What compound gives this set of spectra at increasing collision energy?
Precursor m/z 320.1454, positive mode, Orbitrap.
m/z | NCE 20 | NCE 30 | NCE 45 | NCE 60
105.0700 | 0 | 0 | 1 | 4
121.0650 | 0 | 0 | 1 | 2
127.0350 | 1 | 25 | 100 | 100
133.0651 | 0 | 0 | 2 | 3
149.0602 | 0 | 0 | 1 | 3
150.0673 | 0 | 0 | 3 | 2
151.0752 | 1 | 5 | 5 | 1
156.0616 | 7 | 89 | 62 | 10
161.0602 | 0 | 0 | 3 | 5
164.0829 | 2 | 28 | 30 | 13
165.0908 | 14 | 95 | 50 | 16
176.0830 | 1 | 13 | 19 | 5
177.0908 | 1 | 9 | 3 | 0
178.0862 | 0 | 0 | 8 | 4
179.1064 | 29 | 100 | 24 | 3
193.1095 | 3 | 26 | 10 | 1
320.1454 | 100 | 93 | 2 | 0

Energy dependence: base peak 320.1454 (C18H20F2NO2+) at low CE -> 127.0350 (C7H5F2+) at high CE.
Adduct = [M+H]+
Formula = C18H19F2NO2
Smiles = c1c(F)cc(CN2CCc3cc(OC)c(OC)cc3C2)cc1F
